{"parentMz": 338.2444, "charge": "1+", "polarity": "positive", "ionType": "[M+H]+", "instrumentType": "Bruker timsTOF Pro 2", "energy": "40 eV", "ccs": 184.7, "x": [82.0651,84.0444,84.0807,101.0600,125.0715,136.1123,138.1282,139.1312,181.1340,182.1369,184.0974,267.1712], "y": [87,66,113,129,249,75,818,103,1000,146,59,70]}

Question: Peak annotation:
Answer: 181.1340 C10H17N2O+, 138.1282 C9H16N+, 125.0715 C6H9N2O+
Question: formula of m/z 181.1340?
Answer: C10H17N2O+
Question: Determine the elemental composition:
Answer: C18H31N3O3
Question: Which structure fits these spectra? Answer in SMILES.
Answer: C=C(C)CN1CCC(NC(=O)N2CC(C)OC3(CCOC3)C2)CC1
